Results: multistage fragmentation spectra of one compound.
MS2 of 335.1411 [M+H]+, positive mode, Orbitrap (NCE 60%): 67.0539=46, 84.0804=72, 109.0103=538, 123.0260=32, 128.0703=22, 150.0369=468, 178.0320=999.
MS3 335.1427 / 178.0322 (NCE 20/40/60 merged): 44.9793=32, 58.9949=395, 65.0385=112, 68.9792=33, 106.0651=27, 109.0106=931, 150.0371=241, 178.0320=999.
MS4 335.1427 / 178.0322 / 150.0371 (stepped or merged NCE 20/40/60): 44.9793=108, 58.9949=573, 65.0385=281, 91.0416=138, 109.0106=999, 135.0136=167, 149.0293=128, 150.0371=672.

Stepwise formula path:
C17H23N2O3S+, minus C8H15NO2 gives C9H8NOS+, minus CO gives C8H8NS+
Formula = C17H22N2O3S
Smiles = CCOC(=O)C1CCN(C(=O)c2cc3sc(C)cc3n2C)CC1
